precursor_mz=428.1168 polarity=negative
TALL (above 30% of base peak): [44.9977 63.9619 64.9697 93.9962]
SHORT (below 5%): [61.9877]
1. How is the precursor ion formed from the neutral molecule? [M+HCOO]-
2. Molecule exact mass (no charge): 383.1183
3. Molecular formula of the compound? C16H22ClN5O2S
4. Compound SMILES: CNS(=O)(=O)C1CCN(Cc2nnc(-c3ccc(Cl)cc3)n2C)CC1
5. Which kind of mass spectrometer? Orbitrap ID-X
6. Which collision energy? NCE 60
